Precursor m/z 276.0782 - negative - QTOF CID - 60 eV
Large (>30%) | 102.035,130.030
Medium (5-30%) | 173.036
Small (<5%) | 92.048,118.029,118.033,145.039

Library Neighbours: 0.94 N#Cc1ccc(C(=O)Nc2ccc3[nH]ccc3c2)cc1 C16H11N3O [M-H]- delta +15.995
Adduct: [M-H]-
Formula: C16H11N3O2
Fragments: 173.036 C9H5N2O2-, 145.039 C8H5N2O-, 130.030 C8H4NO-, 118.029 C7H4NO-, 102.035 C7H4N-
Rdbe: 13
Smiles: N#Cc1ccc(C(=O)Nc2ccc3c(c2)CC(=O)N3)cc1
Name: 4-cyano-N-(2-oxo-2,3-dihydro-1H-indol-5-yl)benzamide
